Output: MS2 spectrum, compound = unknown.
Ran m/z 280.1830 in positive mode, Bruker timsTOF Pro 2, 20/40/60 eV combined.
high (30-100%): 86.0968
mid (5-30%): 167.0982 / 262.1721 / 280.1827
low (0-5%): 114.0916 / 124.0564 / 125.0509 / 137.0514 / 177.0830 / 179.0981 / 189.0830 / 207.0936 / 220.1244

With [M+H]+ as the ion type, we get M = 280.1830 - 1.0073 = 279.1757.
Mass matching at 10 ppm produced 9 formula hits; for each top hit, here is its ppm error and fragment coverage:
C12H23F2N3O2 -0.4 ppm, 73%
C15H22FN3O +3.7 ppm, 93%
C8H19F2N9 +9.2 ppm, 85%
Peak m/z 262.1721 is consistent with C15H21FN3+, a subformula of C15H22FN3O but not of C8H19F2N9.
Formula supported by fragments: C15H22FN3O, +3.7 ppm, RDBE 6.
Going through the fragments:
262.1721 C15H21FN3+, loss of water (H2O)
220.1244 C12H15FN3+, loss of C3H8O
189.0830 C11H10FN2+, loss of C4H13NO
167.0982 C9H12FN2+, loss of C6H11NO
137.0514 C7H6FN2+, loss of C8H17NO
86.0968 C5H12N+, loss of C10H11FN2O
Explained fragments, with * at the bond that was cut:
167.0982 *Nc1c(F)cccc1NC1CC1
86.0968 *CN(C)C(C)C
The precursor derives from N-[2-(cyclopropylamino)-6-fluorophenyl]-2-[methyl(propan-2-yl)amino]acetamide (C15H22FN3O), SMILES CC(C)N(C)CC(=O)Nc1c(F)cccc1NC1CC1.
